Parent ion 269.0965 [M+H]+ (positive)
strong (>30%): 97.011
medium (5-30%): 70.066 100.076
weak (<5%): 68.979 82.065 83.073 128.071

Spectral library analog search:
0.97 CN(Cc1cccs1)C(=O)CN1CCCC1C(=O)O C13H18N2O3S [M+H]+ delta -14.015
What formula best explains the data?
C12H16N2O3S
What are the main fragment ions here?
100.076 C5H10NO+, 97.011 C5H5S+, 82.065 C5H8N+, 70.066 C4H8N+
How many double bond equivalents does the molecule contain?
6
Structure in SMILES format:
O=C(CN1CCCC1C(=O)O)NCc1cccs1
Instrument:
Bruker timsTOF Pro 2
Collision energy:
60 eV
